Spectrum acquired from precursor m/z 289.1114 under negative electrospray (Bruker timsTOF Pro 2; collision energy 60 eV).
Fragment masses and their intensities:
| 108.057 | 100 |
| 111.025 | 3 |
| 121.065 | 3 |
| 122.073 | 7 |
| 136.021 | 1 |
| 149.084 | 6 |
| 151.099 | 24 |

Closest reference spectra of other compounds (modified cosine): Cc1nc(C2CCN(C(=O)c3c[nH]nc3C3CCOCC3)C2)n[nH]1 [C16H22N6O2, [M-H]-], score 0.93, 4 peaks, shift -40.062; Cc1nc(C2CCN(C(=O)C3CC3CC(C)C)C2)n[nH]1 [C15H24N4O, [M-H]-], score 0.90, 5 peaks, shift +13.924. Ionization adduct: [M-H]-. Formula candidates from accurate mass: C14H15FN4O2 (+2.7 ppm), C12H20FN2O3P (-3.0 ppm), C14H24ClO2P (-5.4 ppm), C7H20F2N6S2 (+9.6 ppm), C9H13F3N8 (-9.8 ppm); 30 CHNOPSFCl formulas within 10 ppm. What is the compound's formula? C14H15FN4O2. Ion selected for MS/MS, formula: C14H14FN4O2-. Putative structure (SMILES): Cc1nc(C2CCN(C(=O)c3ccc(F)cc3O)C2)n[nH]1. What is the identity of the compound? 5-fluoro-2-[3-(5-methyl-1H-1,2,4-triazol-3-yl)pyrrolidine-1-carbonyl]phenol.
